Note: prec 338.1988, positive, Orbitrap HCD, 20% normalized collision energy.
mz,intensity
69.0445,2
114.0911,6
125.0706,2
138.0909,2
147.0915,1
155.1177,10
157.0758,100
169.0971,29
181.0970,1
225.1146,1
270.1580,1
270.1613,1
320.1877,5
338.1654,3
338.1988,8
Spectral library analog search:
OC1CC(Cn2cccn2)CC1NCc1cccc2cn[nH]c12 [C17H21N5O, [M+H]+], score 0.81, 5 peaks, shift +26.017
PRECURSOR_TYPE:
[M+H]+
Write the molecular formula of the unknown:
C19H23N5O
Peak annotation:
320.1877 C19H22N5+; 114.0911 C6H12NO+
Which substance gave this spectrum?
rac-(1R,2R)-2-{[(1-phenyl-1H-pyrazol-5-yl)methyl]amino}-4-[(1H-pyrazol-1-yl)methyl]cyclopentan-1-ol
Structure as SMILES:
OC1CC(Cn2cccn2)CC1NCc1ccnn1-c1ccccc1
